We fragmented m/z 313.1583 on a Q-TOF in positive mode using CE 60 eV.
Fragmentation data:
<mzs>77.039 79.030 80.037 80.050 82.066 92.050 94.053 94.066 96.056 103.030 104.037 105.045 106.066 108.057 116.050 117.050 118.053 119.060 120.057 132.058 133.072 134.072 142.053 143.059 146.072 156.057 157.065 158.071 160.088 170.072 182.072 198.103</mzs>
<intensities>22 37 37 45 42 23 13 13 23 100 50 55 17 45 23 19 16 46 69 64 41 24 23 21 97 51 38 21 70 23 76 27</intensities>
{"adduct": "[M+H]+", "formula": "C16H17FN6", "smiles": "N#Cc1ccc(N(C)CC2CC(F)CN2c2ccncn2)nc1"}
